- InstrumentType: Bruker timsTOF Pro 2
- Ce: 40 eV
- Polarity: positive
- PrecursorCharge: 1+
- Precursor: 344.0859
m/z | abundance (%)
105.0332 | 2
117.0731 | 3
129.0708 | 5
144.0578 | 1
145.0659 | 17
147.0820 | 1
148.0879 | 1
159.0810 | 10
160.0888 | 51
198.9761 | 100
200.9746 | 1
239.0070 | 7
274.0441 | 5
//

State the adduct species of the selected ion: [M+H]+
Interpret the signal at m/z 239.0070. C11H12BrO+
Anyone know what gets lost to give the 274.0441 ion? C4H6O
Which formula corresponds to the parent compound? C15H22BrNO3
Structural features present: amide, alcohol, methoxy, benzene ring, aryl bromide
Which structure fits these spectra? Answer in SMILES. CCCC(=O)NCC(CO)Cc1ccc(OC)c(Br)c1
What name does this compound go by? N-{2-[(3-bromo-4-methoxyphenyl)methyl]-3-hydroxypropyl}butanamide
